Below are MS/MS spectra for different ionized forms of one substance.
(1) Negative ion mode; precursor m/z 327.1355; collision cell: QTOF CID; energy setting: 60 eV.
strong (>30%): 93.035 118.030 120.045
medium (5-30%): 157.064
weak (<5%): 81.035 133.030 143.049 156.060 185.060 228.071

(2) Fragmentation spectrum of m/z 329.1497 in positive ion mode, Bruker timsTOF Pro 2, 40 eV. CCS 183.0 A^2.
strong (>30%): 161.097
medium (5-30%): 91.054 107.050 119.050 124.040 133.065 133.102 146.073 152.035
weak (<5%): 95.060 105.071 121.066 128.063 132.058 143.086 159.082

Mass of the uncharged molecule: 328.1428 from 327.1355 as [M-H]-, 328.1424 from 329.1497 as [M+H]+.
FORMULA: C18H20N2O4
FRAGMENTS: from the [M+H]+ precursor, 161.097 C11H13O+; 133.065 C9H9O+; 124.040 C6H6NO2+; 119.050 C8H7O+; 91.054 C7H7+
SMILES: CC1(C)CC(NC(=O)c2ccoc2CC(N)=O)c2ccccc2O1
